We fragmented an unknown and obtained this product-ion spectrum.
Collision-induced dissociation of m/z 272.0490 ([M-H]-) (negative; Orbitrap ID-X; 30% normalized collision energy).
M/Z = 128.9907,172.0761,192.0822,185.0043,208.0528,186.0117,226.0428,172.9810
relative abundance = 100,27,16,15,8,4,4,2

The [M-H]- assignment implies a neutral mass of 272.0490 + 1.0073 = 273.0563 Da.
Candidates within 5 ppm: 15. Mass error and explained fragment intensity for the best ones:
C10H15ClF3NS -1.1 ppm, 61%
C7H14Cl2FN5O +1.2 ppm, 30%
C11H13FNO4P -1.3 ppm, 99%
C6H14ClFN5O2P +1.9 ppm, 86%
C12H13ClFNO3 -1.9 ppm, 99%
Fragments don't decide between C12H13ClFNO3 and C11H13FNO4P here. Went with C12H13ClFNO3 (-1.9 ppm, RDBE 6).
Candidate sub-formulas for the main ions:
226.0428 C11H10ClFNO-, loss of formic acid (or H2O + CO) (CH2O2)
208.0528 C11H11ClNO-, loss of CHFO2
192.0822 C11H11FNO-, loss of CHClO2
172.0761 C11H10NO-, loss of CH2ClFO2
128.9907 C6H3ClF-, loss of C6H9NO3
We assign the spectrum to 2-[1-(4-chloro-3-fluorophenyl)-N-methylformamido]butanoic acid, formula C12H13ClFNO3, SMILES CCC(C(=O)O)N(C)C(=O)c1ccc(Cl)c(F)c1.
